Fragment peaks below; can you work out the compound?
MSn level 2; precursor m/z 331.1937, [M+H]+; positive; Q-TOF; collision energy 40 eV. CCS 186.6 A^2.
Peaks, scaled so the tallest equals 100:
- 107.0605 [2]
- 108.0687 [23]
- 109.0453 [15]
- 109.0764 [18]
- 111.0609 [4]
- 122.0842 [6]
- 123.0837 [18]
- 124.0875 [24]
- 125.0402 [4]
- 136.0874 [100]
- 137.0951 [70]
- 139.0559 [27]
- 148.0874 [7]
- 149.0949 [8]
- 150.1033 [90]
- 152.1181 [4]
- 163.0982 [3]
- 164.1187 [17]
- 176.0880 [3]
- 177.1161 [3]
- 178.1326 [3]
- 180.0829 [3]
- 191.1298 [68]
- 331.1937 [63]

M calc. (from [M+H]+): 331.1937 - 1.0073 = 330.1864 Da
Formula: C18H23FN4O, +2.5 ppm, RDBE 9 (one of 29 candidates at 10 ppm).
Breaking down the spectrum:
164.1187 C9H14N3+, loss of C9H10FNO
139.0559 C8H8FO+, loss of C10H16N4
136.0874 C7H10N3+, loss of C11H14FNO
124.0875 C6H10N3+, loss of C12H14FNO
109.0764 C6H9N2+, loss of C12H15FN2O
109.0453 C7H6F+, loss of C11H18N4O; fluorobenzyl
108.0687 C6H8N2+, loss of C12H16FN2O
Structural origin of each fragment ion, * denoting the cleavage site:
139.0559 *Cc1cc(F)ccc1OC
124.0875 *N(*)c1cc(C)nc(C)n1
109.0764 *c1cc(C)nc(C)n1
109.0453 *Cc1cc(F)ccc1*
Everything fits 4-{4-[(5-fluoro-2-methoxyphenyl)methyl]piperazin-1-yl}-2,6-dimethylpyrimidine, C18H23FN4O, SMILES COc1ccc(F)cc1CN1CCN(c2cc(C)nc(C)n2)CC1.
